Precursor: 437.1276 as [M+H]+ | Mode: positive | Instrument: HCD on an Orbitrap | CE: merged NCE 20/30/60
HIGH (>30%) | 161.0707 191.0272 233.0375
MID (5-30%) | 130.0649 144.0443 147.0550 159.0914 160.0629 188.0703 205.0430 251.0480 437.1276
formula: C22H20N4O4S
smiles: O=C(CCSc1nc(=O)c2ccccc2[nH]1)NC(Cc1c[nH]c2ccccc12)C(=O)O
